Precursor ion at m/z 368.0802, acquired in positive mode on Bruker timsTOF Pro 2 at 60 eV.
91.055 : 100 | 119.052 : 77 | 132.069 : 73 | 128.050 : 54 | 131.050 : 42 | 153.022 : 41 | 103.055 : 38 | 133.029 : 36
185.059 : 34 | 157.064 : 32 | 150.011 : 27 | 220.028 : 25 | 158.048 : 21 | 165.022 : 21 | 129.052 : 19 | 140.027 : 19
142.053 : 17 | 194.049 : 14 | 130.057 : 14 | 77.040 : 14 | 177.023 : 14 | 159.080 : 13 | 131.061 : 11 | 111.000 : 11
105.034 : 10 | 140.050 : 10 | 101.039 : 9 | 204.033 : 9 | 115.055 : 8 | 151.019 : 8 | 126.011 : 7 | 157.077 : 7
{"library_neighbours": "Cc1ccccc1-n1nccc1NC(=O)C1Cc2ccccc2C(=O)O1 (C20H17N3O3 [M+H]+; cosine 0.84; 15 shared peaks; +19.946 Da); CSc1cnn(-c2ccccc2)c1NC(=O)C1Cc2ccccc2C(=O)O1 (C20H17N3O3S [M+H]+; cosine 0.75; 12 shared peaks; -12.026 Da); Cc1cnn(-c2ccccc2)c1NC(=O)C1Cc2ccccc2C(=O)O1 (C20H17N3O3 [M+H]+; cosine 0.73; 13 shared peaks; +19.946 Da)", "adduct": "[M+H]+", "candidate_formulas": "C19H14ClN3O3 (+1.5 ppm), C15H7F2N9O (-3.4 ppm), C14H14ClF4N3O2 (+5.1 ppm); 135 CHNOPSFCl formulas within 10 ppm", "formula": "C19H14ClN3O3", "diagnostic_ions": "91.055 = benzyl/tropylium; 77.040 = phenyl", "smiles": "O=C1OC(C(=O)Nc2ccnn2-c2ccc(Cl)cc2)Cc2ccccc21"}
